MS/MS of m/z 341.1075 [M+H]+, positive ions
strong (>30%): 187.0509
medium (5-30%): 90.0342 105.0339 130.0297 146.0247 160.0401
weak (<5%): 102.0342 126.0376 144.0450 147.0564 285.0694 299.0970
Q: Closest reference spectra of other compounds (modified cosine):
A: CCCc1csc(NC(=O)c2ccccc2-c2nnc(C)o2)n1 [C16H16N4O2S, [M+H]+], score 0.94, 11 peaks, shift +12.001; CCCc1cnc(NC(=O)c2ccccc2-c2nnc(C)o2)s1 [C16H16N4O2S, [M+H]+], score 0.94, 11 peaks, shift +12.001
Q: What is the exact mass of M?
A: 340.0994
Q: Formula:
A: C17H16N4O2S
Q: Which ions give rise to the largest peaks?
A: 299.0970 C15H15N4OS+; 187.0509 C10H7N2O2+; 130.0297 C8H4NO+; 105.0339 C7H5O+; 90.0342 C6H4N+
Q: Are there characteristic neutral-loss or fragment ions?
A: 105.0339 = benzoyl
Q: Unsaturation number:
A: 12
Q: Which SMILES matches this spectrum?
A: Cc1nnc(-c2ccccc2C(=O)Nc2nc3c(s2)CCCC3)o1
Q: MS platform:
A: Bruker timsTOF Pro 2
Q: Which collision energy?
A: 40 eV
Q: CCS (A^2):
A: 178.3
